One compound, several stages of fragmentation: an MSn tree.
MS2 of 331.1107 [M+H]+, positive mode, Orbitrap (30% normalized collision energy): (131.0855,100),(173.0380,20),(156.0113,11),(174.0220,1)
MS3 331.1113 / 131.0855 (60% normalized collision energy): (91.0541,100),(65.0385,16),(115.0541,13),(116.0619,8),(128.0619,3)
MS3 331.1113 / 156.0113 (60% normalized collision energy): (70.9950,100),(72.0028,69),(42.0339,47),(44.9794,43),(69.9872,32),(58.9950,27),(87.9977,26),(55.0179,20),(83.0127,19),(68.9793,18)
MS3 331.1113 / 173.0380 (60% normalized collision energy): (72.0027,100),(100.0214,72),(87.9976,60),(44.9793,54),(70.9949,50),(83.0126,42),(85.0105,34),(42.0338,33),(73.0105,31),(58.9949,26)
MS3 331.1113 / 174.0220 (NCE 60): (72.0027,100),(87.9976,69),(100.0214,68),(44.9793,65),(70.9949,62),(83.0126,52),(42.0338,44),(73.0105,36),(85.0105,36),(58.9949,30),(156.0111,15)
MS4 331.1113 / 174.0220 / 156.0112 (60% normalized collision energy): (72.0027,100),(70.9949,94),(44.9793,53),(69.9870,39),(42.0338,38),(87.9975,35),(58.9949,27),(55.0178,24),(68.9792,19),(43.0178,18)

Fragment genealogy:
C17H19N2O3S+, minus C7H8N2O3S gives C10H11+
C17H19N2O3S+, minus C11H13NO gives C6H6NO2S+
C17H19N2O3S+, minus C11H10O gives C6H9N2O2S+
What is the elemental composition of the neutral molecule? C17H18N2O3S. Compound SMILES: Cc1nc(CNC(=O)C2CCCc3ccccc32)sc1C(=O)O.
